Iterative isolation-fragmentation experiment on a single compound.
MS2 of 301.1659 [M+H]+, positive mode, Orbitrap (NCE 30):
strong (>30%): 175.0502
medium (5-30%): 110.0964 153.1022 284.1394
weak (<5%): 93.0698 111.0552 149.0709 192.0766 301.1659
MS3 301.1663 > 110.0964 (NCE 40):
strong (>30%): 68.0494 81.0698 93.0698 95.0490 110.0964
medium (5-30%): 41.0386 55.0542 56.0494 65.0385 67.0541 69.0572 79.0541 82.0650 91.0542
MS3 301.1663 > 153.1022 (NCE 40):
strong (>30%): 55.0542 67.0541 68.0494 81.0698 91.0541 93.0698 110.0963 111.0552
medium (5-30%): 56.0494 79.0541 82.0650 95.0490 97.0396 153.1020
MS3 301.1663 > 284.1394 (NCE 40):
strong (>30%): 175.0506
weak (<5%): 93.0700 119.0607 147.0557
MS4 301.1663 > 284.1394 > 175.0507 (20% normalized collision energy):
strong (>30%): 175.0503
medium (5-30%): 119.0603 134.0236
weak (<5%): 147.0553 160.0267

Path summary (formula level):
C16H21N4O2+ -(C9H9N3O2)-> C7H12N+
C16H21N4O2+ -(C8H8N2O)-> C8H13N2O+
C16H21N4O2+ -(H3N)-> C16H18N3O2+ -(C7H11N)-> C9H7N2O2+
Proposed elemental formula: C16H20N4O2
Annotation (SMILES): Cn1cc(-c2ccoc2C(=O)N2CC3CCCC3(N)C2)cn1
